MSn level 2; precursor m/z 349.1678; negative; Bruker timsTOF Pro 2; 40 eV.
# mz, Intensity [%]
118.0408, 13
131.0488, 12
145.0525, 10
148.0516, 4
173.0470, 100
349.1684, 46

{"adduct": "[M-H]-", "candidate_formulas": "C12H24ClFN8O (+1.5 ppm), C20H22N4O2 (+2.3 ppm), C17H26N4O2S (-7.3 ppm), C20H27FO2S (+10.0 ppm); 47 CHNOPSFCl formulas within 10 ppm", "formula": "C20H22N4O2", "precursor_ion": "C20H21N4O2-", "fragments": "173.0470 C8H5N4O-, 131.0488 C9H7O-, 118.0408 C6H4N3-", "smiles": "Cc1ccc(C2(C(=O)NCc3nc4cccnc4[nH]3)CCOCC2)cc1"}
